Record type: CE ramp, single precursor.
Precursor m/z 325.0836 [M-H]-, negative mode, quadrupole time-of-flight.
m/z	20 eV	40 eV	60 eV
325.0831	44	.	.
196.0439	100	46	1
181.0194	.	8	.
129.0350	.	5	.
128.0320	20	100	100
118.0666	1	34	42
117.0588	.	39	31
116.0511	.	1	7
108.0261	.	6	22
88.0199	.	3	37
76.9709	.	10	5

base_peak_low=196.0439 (C9H10NO2S-); base_peak_high=128.0320 (C6H4F2N-)
{"fragments": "196.0439 C9H10NO2S-; 128.0320 C6H4F2N-; 118.0666 C8H8N-; 117.0588 C8H7N-", "formula": "C15H16F2N2O2S", "smiles": "CC(Nc1ccc(F)c(F)c1)c1ccc(NS(C)(=O)=O)cc1", "name": "N-(4-{1-[(3,4-difluorophenyl)amino]ethyl}phenyl)methanesulfonamide"}
